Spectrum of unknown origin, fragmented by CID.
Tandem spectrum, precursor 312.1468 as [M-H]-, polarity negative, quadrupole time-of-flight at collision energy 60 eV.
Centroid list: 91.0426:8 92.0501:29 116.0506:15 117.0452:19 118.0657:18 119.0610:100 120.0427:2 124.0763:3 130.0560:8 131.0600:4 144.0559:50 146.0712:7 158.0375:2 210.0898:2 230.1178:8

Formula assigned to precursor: C16H18N5O2-. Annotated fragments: 144.0559 C8H6N3-, 118.0657 C8H8N-, 116.0506 C8H6N-, 92.0501 C6H6N-, 91.0426 C6H5N-. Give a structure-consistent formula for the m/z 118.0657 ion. C8H8N-. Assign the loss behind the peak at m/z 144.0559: C8H12N2O2. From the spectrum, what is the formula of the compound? C16H19N5O2. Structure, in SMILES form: O=C(Nc1ccc(Cc2nnn[nH]2)cc1)C1CC12CCOCC2.
